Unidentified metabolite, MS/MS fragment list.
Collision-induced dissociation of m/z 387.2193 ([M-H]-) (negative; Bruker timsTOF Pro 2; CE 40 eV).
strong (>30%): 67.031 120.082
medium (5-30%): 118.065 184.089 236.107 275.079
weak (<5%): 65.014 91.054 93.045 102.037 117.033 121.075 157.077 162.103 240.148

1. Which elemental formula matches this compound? C24H28N4O
2. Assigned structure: Cc1cc(C)cc(NC(=O)C(c2ccccc2)N2CCC(n3cccn3)CC2)c1
